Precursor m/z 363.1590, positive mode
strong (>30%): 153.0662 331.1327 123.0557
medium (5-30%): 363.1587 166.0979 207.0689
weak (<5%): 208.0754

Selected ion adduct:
[M+H]+
Candidate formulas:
C11H22F4N6OS (+1.5 ppm), C18H23ClN4O2 (+2.1 ppm), C16H28ClN2O3P (-2.4 ppm), C16H19F5N4 (-3.5 ppm); 87 CHNOPSFCl formulas within 10 ppm
Molecular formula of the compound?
C18H23ClN4O2
Proposed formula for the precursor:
C18H24ClN4O2+
Neutral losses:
CH4O (methanol) to 331.1327
Candidate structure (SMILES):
COCc1nn(C)cc1C(=O)N1CCCN(c2ccccc2Cl)CC1
Proposed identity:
1-(2-chlorophenyl)-4-[3-(methoxymethyl)-1-methyl-1H-pyrazole-4-carbonyl]-1,4-diazepane
MS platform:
Bruker timsTOF Pro 2
CE:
20 eV
Collision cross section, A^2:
180.8
